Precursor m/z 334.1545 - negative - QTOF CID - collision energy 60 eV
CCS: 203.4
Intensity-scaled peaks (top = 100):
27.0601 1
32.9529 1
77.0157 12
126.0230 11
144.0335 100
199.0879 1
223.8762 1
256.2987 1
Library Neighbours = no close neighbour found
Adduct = [M-H]-
Neutral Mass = 335.1634
Formula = C20H21N3O2
Fragments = 144.0335 C8H4N2O-; 126.0230 C8H2N2-
Smiles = Cc1noc(-c2ccc(C(=O)NC(C)CCc3ccccc3)cc2)n1
